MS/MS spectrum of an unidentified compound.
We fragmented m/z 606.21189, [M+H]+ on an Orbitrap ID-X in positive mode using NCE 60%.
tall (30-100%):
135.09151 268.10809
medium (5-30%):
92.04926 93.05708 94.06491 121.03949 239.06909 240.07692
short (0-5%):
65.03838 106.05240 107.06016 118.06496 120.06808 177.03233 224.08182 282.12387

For [M+H]+ the neutral molecule weighs 606.21189 - 1.0073 = 605.2046.
Against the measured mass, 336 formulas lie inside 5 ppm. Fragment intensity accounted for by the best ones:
C26H29F2N7O8 +0.1 ppm, 100%
C29H32Cl2F3N7 -0.4 ppm, 100%
C28H35N3O10S +0.5 ppm, 100%
C32H27F4N5O3 -0.6 ppm, 100%
Explained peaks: C32H27F4N5O3 ties C26H29F2N7O8. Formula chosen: C32H27F4N5O3 (-0.6 ppm, RDBE 20).
Annotated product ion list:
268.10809 C15H14N3O2+, loss of C17H14F4N2O
240.07692 C13H10N3O2+, loss of C19H18F4N2O
135.09151 C8H11N2+, loss of C24H17F4N3O3
94.06491 C6H8N+, loss of C26H20F4N4O3
92.04926 C6H6N+, loss of C26H22F4N4O3
Rough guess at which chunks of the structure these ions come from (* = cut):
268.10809 *c1nc2ncccc2c(=O)n1-c1ccc(OCC)cc1
240.07692 *Oc1ccc(-n2c(*)nc3ncccc3c2=O)cc1
135.09151 *C(C)N(*)Cc1cccnc1
94.06491 *Cc1cccnc1
Match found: C32H27F4N5O3 / CCOc1ccc(-n2c(C(C)N(Cc3cccnc3)C(=O)Cc3ccc(F)c(C(F)(F)F)c3)nc3ncccc3c2=O)cc1
Because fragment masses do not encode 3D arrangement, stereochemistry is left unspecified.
